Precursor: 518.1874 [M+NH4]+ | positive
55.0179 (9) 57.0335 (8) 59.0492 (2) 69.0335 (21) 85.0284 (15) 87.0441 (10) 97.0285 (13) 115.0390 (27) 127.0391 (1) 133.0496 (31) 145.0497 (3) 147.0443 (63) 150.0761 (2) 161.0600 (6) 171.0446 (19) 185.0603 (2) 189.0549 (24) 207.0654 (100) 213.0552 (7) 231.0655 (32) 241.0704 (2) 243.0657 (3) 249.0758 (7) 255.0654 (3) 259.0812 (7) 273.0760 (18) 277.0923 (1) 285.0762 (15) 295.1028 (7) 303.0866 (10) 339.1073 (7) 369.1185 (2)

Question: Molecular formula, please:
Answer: C22H28O13
Question: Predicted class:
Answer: Organooxygen compounds / Carbohydrates and carbohydrate conjugates
Question: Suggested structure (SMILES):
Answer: O=C(O)CCc1cc2ccoc2cc1OC1OC(COC2OCC(O)(CO)C2O)C(O)C(O)C1O
Question: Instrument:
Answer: Orbitrap ID-X
Question: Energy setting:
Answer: merged NCE 15/20/60
